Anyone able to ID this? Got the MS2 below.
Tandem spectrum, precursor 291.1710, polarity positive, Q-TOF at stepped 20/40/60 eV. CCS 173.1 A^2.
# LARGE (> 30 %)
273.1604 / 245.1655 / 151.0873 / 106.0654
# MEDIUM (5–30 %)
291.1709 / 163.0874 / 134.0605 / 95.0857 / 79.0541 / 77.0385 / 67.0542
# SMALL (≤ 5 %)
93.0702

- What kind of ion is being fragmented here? [M+H]+
- What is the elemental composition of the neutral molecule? C16H22N2O3
- Predicted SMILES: CCc1ccnc(C(=O)NCC2(C(=O)O)CCCCC2)c1
- What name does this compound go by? 1-{[(4-ethylpyridin-2-yl)formamido]methyl}cyclohexane-1-carboxylic acid
